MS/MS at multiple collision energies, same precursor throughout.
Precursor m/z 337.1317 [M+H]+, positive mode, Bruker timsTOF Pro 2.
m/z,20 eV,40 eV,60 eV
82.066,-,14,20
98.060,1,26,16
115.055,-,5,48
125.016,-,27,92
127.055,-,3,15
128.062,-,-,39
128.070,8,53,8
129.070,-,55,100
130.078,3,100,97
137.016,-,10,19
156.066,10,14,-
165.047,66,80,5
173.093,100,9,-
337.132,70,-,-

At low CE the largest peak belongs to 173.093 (C7H13N2O3+); by high CE, 129.070 (C10H9+) is largest.
Question: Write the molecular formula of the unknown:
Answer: C17H21ClN2O3
Question: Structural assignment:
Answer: O=C(NC1(c2ccccc2Cl)CCC1)C1CCC(C(=O)O)NC1
